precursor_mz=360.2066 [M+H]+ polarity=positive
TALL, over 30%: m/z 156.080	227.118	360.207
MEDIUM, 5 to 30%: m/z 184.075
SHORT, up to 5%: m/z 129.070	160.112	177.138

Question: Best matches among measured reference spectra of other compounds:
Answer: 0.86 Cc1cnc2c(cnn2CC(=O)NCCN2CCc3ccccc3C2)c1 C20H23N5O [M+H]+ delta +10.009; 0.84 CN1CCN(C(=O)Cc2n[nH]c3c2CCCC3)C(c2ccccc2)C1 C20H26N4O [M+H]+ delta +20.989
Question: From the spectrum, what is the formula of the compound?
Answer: C23H25N3O
Question: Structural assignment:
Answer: O=C(Cc1cccn1-c1ccccc1)NCCN1CCc2ccccc2C1
Question: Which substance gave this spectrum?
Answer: 2-(1-PHENYL-1H-PYRROL-2-YL)-N-[2-(1,2,3,4-TETRAHYDROISOQUINOLIN-2-YL)ETHYL]ACETAMIDE
Question: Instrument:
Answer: Orbitrap ID-X
Question: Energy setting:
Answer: NCE 20/30/60 merged
